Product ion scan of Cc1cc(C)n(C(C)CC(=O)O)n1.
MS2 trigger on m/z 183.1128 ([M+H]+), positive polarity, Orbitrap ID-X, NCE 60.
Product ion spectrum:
1) 41.038,67 <C3H5+>
2) 42.034,71
3) 43.018,216 <C2H3O+>
4) 45.033,166 <C2H5O+>
5) 55.054,25 <C4H7+>
6) 56.049,284
7) 69.033,238 <C4H5O+>
8) 70.065,39
9) 97.076,1000 <C5H9N2+>
10) 123.091,107 <C7H11N2+>
